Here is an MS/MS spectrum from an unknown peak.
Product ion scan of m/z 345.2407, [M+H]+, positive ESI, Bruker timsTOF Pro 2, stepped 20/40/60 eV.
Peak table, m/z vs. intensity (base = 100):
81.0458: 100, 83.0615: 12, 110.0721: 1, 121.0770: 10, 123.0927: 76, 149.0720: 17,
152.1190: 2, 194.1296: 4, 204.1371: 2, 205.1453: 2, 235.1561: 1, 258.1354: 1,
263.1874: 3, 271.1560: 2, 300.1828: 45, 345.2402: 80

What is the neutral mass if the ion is [M+H]+? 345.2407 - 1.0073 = 344.2334 Da.
Neutral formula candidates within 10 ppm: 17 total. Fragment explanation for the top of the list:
C15H29FN6O2 -0.5 ppm, 96%
C16H33N4O2P -2.0 ppm, 90%
C18H28N6O +2.8 ppm, 100%
C18H36N2S2 +4.2 ppm, 86%
C17H32N2O5 +6.7 ppm, 90%
Assigned: C18H28N6O; ppm error +2.8; rings + double bonds 8.
Given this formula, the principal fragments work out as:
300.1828 C16H22N5O+, loss of dimethylamine or ethylamine (C2H7N)
194.1296 C10H16N3O+, loss of C8H13N3
149.0720 C8H9N2O+, loss of C10H20N4
123.0927 C7H11N2+, loss of C11H18N4O
121.0770 C7H9N2+, loss of C11H20N4O
83.0615 C4H7N2+, loss of C14H22N4O
81.0458 C4H5N2+, loss of C14H24N4O
Fragmentation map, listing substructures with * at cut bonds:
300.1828 *C(=O)CC(CNCc1ccnn1C(C)C)C(*)c1nccn1C
194.1296 *C1CC(=O)N(CC)C1c1nccn1C
123.0927 *Cc1ccnn1C(C)C
121.0770 *Cc1ccnn1C(C)C
This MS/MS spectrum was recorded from C1(c2nccn2C)C(CNCc2ccnn2C(C)C)CC(=O)N1CC, which has the formula C18H28N6O.
A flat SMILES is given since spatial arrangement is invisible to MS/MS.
